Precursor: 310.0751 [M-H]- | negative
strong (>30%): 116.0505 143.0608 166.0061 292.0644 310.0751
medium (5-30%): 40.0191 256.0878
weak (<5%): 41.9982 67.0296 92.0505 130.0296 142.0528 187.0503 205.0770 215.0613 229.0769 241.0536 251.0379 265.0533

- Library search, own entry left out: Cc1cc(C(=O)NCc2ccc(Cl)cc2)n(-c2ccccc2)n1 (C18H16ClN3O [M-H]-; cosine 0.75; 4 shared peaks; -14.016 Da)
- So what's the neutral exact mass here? 311.0825
- Formulas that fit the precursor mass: C17H14ClN3O (-0.5 ppm), C8H15F5N3O2P (+0.6 ppm), C7H12ClF2N9O (+0.8 ppm), C14H17NO5S (-1.2 ppm), C12H11F2N5O3 (-2.0 ppm); 24 CHNOPSFCl formulas within 5 ppm
- Elemental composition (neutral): C17H14ClN3O
- Write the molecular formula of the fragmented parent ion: C17H13ClN3O-
- Interpreted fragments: 292.0644 C17H11ClN3-, 166.0061 C8H5ClNO-, 116.0505 C8H6N-
- Structure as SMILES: Cc1c(Cl)cccc1NC(=O)c1ccc(-n2cccn2)cc1
- State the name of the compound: N-(3-chloro-2-methylphenyl)-4-(1H-pyrazol-1-yl)benzamide
- Which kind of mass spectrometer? Orbitrap ID-X, MSn scans merged into one pseudo-MS2
- Collision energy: merged NCE 20/40/45/60
